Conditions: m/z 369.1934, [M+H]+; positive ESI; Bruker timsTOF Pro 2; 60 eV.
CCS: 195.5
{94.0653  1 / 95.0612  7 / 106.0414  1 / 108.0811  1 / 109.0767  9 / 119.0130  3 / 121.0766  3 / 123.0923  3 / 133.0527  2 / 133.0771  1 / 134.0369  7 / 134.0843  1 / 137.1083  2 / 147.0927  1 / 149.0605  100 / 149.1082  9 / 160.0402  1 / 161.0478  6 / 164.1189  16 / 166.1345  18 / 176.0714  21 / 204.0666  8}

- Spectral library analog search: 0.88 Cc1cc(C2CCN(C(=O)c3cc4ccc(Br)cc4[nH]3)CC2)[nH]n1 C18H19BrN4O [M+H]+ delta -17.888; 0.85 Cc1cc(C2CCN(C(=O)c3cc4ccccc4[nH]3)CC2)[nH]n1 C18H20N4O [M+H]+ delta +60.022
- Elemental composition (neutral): C20H24N4O3
- Loss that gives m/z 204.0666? C9H15N3
- Top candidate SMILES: COc1cc2cc(C(=O)N3CCC(c4cc(C)n[nH]4)CC3)[nH]c2cc1OC
